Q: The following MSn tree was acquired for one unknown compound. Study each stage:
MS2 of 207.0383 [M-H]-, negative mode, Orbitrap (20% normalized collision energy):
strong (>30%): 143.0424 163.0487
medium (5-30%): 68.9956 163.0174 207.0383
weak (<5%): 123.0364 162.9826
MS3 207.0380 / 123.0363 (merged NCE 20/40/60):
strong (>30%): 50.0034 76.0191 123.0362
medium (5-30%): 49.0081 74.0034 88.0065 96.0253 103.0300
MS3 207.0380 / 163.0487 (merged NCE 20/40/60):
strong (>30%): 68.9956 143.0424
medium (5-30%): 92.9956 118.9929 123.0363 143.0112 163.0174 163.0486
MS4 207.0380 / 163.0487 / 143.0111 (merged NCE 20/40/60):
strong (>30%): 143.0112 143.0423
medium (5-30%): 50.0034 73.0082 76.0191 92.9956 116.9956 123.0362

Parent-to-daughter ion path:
C7H6F3N2O2-, minus CH2F2O2 gives C6H4FN2-
C7H6F3N2O2-, minus CO2 gives C6H6F3N2-
1. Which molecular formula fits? C7H7F3N2O2
2. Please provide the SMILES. Cc1cc(C(F)(F)F)nn1CC(=O)O
